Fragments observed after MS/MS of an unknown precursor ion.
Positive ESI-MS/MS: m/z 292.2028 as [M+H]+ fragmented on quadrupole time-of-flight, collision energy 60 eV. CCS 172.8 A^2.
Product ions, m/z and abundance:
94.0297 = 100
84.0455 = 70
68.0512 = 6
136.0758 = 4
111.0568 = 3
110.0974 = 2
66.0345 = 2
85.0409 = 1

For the [M+H]+ case the neutral comes to 292.2028 - 1.0073 = 291.1955 Da.
9 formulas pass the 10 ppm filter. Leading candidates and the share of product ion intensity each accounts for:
C16H25N3O2 +2.9 ppm, 100%
C11H26ClN7 +5.8 ppm, 96%
C9H22FN9O +8.2 ppm, 47%
C11H23F2N7 -9.5 ppm, 47%
C11H26ClN7 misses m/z 111.0568; C16H25N3O2 gets it as C5H7N2O+.
Best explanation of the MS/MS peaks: C16H25N3O2 (+2.9 ppm, RDBE 6).
Diagnostic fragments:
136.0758 C8H10NO+, loss of C8H16N2O
111.0568 C5H7N2O+, loss of C11H19NO
94.0297 C5H4NO+, loss of C11H22N2O
84.0455 C4H6NO+, loss of C12H20N2O
68.0512 C4H6N+, loss of C12H20N2O2
Structural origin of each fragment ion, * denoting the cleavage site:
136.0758 *C(=O)c1cccn1C(C)C
111.0568 *NC(=O)c1cccn1*
94.0297 *C(=O)c1cccn1*
84.0455 *C1CC(=O)N(*)C1
Formula C16H25N3O2 - structure CC(C)n1cccc1C(=O)NC1CC(=O)N(C(C)(C)C)C1.
